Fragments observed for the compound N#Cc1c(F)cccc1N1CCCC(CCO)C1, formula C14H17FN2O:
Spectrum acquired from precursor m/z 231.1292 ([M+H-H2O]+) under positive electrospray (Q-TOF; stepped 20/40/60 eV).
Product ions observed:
122.041,46 [C7H5FN+] 147.036,100 [C8H4FN2+] 149.051,144 [C8H6FN2+] 163.067,227 [C9H8FN2+] 172.056,64 [C11H7FN+] 185.064,86 [C12H8FN+] 186.071,101 [C12H9FN+] 187.067,69 [C11H8FN2+] 201.083,50 [C12H10FN2+] 203.099,53 [C12H12FN2+] 214.104,110 [C14H13FN+] 231.130,1000 [C14H16FN2+]
Collision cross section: 145.6
